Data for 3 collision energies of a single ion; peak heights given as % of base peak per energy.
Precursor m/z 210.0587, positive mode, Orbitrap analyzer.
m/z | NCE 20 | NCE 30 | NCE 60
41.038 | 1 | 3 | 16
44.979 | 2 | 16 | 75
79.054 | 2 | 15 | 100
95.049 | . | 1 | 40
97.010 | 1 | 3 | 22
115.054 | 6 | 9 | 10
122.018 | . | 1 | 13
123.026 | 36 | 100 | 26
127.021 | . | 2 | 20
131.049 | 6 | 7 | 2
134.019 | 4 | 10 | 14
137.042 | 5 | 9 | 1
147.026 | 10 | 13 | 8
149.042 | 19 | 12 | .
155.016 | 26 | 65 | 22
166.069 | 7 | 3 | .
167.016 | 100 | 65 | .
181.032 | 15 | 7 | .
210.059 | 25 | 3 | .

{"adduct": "[M+H]+", "formula": "C10H11NO2S", "smiles": "O=C(O)c1cc2c(s1)CN(C1CC1)C2"}
